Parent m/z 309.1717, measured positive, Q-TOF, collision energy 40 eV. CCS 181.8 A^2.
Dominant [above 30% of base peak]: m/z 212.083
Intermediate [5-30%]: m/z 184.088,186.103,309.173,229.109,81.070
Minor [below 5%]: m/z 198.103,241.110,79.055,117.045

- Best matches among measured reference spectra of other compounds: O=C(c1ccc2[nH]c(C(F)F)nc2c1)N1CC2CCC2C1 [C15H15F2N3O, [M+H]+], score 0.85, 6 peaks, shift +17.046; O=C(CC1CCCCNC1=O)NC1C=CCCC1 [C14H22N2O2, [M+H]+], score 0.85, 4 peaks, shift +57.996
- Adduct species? [M+H]+
- Provide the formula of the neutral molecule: C18H20N4O
- Can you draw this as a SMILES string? O=C(c1ccc(-c2nc(C3CC3)n[nH]2)cc1)N1CC2CCC1C2
- Identified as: 2-[4-(3-cyclopropyl-1H-1,2,4-triazol-5-yl)benzoyl]-2-azabicyclo[2.2.1]heptane
